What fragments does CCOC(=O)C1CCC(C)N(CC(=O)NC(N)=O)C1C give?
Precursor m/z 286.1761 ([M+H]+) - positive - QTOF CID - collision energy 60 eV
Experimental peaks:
- large, above 30% of base peak: 67.0547, 95.0859
- medium, 5-30%: 81.0702, 82.0654, 93.0699, 96.0808, 124.1121, 170.1184
